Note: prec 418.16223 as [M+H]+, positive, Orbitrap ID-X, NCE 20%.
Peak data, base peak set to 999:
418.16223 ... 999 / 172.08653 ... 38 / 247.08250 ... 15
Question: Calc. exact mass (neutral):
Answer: 417.1549
Question: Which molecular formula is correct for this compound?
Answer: C21H19N7O3
Question: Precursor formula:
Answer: C21H20N7O3+
Question: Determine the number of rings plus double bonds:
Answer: 16
Question: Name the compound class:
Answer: Bipyridines and oligopyridines
Question: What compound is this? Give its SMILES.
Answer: Nc1ccc(-c2cccc(C(=O)Nc3cnc4nc(N5CCOCC5)oc4c3)n2)cn1
